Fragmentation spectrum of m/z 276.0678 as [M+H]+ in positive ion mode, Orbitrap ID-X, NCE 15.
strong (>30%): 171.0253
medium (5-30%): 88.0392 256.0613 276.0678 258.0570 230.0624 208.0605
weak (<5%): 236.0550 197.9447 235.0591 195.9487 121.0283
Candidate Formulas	C11H11F2NO5 (0.0 ppm), C8H16Cl2FN3O2 (+0.6 ppm), C9H13F4NO2S (+0.8 ppm), C7H18NO6PS (+4.6 ppm), C12H7F2N5O (-4.9 ppm); 19 CHNOPSFCl formulas within 5 ppm
Formula	C11H11F2NO5
